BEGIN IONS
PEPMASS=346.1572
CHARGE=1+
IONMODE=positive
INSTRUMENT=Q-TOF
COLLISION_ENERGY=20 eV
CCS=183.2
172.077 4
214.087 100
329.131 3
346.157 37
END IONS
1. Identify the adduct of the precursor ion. [M+H]+
2. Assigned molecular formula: C18H20FN3O3
3. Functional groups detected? amide; benzene ring; pyrrolidine
4. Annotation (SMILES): Cc1ccc(-c2cnc(CCC(=O)N3CC(F)CC3C(N)=O)o2)cc1
